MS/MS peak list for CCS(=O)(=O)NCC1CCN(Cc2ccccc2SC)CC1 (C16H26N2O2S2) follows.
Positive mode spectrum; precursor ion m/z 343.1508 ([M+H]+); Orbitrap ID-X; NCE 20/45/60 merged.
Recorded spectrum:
strong (>30%): 44.9792 [CHS+] 137.0416 [C8H9S+] 343.1506 [C16H27N2O2S2+]
medium (5-30%): 91.0539 [C7H7+] 93.0695 [C7H9+]
